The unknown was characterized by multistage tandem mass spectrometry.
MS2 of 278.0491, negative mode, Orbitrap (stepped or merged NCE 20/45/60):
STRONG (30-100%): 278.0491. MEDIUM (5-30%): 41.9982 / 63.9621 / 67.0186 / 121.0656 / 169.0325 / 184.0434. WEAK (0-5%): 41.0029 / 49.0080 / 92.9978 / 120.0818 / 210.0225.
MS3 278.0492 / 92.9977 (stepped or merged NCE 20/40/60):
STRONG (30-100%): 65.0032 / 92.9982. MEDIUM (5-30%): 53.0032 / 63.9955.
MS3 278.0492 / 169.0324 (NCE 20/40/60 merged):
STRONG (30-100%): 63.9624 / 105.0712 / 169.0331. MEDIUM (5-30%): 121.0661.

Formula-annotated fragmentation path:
C13H12NO4S-, minus C8H11NO2S gives C5HO2-
C13H12NO4S-, minus C5H3NO2 gives C8H9O2S-
Give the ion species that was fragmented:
[M-H]-
Which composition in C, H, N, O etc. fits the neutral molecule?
C13H13NO4S
Inferred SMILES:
Cc1ccc(S(=O)(=O)NC(=O)c2ccco2)cc1C
